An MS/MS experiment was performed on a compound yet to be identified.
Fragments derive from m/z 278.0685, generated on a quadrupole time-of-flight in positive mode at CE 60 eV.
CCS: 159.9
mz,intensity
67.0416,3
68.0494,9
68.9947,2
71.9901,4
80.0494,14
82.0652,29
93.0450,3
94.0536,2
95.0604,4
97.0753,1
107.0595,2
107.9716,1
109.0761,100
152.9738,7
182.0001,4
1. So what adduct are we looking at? [M+H]+
2. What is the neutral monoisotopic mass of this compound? 277.0609
3. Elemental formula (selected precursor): C9H11F3N5S+
4. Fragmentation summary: 152.9738 C3F3N2S+; 109.0761 C6H9N2+; 80.0494 C5H6N+
5. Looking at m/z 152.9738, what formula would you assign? C3F3N2S+
6. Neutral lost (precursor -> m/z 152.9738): C6H11N3
7. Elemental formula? C9H10F3N5S
8. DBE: 6
9. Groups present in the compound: aniline nitrogen, pyrazole, trifluoromethyl
10. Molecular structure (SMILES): Cc1c(CNc2nnc(C(F)(F)F)s2)cnn1C
